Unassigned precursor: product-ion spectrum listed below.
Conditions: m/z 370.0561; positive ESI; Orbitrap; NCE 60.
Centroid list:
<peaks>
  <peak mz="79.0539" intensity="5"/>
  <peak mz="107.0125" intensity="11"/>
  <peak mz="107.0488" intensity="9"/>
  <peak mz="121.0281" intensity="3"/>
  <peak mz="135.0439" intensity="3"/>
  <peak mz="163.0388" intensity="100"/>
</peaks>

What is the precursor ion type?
[M+H-H2O]+
Mass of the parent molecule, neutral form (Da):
387.0599
Exercise: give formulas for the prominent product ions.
163.0388 C9H7O3+, 121.0281 C7H5O2+, 107.0488 C7H7O+, 107.0125 C6H3O2+, 79.0539 C6H7+
Formula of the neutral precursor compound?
C19H17NO4S2
Molecular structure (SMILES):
O=C(NCC(O)(c1ccsc1)c1cccs1)c1cccc2c1OCCO2
